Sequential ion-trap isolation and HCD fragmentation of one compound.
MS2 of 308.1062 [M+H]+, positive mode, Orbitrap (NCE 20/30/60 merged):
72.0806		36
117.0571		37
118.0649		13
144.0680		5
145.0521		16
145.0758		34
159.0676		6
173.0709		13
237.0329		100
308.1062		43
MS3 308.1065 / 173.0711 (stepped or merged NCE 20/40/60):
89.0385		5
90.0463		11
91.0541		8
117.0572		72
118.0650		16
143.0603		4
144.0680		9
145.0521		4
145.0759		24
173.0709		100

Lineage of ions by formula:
C14H18N3O3S+, minus C4H9NO2S gives C10H9N2O+
Neutral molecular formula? C14H17N3O3S. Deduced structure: O=S(=O)(NCc1ccc(-c2ccco2)nc1)N1CCCC1. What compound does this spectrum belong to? N-((6-(furan-2-yl)pyridin-3-yl)methyl)pyrrolidine-1-sulfonamide.
